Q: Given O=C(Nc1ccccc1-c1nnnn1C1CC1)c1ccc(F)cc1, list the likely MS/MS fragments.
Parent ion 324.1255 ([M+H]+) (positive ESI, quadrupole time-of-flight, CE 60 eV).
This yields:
(95.0292, 100) <C6H4F+>; (123.0243, 39) <C7H4FO+>; (75.0228, 14) <C6H3+>; (74.0152, 5)
